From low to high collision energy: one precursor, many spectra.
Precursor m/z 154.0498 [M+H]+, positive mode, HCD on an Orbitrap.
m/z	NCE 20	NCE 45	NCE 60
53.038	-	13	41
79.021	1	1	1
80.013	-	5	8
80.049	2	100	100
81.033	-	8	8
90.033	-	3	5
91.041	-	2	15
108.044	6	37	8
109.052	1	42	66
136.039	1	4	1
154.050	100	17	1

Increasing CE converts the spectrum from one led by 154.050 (C7H8NO3+) to one led by 80.049 (C5H6N+).
fragments	109.052 C6H7NO+, 108.044 C6H6NO+, 91.041 C6H5N+, 80.049 C5H6N+
formula	C7H7NO3
smiles	O=C(O)Cc1ccc(=O)[nH]c1
